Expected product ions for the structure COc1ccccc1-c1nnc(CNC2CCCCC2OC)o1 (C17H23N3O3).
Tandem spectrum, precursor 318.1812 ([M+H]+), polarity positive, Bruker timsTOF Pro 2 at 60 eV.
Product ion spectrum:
Mass | 77.039 | 79.055 | 81.071 | 91.055 | 92.026 | 104.050 | 107.050 | 110.097 | 120.045 | 134.048 | 135.044 | 177.066
Relative | 21 | 49 | 100 | 5 | 2 | 3 | 3 | 9 | 5 | 5 | 26 | 2
